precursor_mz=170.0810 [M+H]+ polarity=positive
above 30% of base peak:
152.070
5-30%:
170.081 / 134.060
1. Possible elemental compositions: C6H13F2NS (+0.3 ppm), C8H11NO3 (-1.0 ppm)
2. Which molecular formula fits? C8H11NO3
3. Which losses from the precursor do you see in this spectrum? H2O (water) to 152.070; H4O2 (two waters) to 134.060
4. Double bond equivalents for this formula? 4
5. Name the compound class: Pyridoxines
6. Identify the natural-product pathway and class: Alkaloids / Nicotinic acid alkaloids
7. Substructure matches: alcohol; pyridine
8. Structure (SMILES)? Cc1ncc(CO)c(CO)c1O
9. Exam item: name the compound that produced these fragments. pyridoxine
10. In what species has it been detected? Homo sapiens, Escherichia coli
11. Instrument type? Orbitrap ID-X
12. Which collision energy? 20% (normalized)
